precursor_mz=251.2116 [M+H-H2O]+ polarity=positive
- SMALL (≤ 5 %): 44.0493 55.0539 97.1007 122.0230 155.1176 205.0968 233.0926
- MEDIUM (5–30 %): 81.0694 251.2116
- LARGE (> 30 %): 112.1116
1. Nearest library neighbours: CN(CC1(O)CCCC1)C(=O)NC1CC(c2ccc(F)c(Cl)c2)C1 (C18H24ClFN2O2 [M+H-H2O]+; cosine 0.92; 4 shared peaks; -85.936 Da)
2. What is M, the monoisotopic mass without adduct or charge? 268.2151
3. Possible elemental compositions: C15H28N2O2 (-0.7 ppm)
4. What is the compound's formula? C15H28N2O2
5. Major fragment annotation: 112.1116 C7H14N+; 81.0694 C6H9+; 44.0493 C2H6N+
6. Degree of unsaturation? 3
7. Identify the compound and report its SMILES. CN(CC1(O)CCCC1)C(=O)NC1CCCCCC1
8. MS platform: Orbitrap ID-X
9. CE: NCE 30%
